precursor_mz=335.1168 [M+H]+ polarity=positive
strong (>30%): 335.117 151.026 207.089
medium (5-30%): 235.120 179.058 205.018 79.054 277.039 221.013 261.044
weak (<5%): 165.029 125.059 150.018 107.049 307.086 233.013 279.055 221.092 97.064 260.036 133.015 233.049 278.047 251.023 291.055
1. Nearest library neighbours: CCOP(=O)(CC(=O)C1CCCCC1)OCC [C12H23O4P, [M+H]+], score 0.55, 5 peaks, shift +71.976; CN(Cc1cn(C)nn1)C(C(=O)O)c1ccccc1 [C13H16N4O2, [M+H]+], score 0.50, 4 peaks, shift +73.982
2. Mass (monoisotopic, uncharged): 334.1100
3. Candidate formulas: C13H20FN2O5P (+0.4 ppm), C15H18N4O3S (-1.3 ppm), C10H18F4N4O2S (+2.6 ppm); 37 CHNOPSFCl formulas within 5 ppm
4. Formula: C15H18N4O3S
5. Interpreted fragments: 307.086 C13H15N4O3S+, 279.055 C11H11N4O3S+, 277.039 C11H9N4O3S+, 261.044 C11H9N4O2S+, 233.049 C10H9N4OS+
6. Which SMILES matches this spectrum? CCOc1cc(-c2nn3cnnc3s2)cc(OCC)c1OCC
7. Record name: 6-(3,4,5-triethoxyphenyl)-[1,2,4]triazolo[3,4-b][1,3,4]thiadiazole
8. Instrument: Orbitrap ID-X
9. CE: merged NCE 20/30/60
